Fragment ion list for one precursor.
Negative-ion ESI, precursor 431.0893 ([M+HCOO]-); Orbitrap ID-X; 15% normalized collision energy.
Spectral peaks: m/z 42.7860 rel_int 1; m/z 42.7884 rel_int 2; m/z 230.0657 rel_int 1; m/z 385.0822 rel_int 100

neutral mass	386.0912
precursor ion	C18H18F3N2O5S-
fragments	385.0822 C17H16F3N2O3S-
neutral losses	CH2O2 (formic acid from the adduct) to 385.0822
formula	C17H17F3N2O3S
rdbe	9
groups	amide; sulfonamide; benzene ring; aryl fluoride
smiles	CCC(C)NS(=O)(=O)c1ccc(F)c(C(=O)Nc2ccc(F)c(F)c2)c1
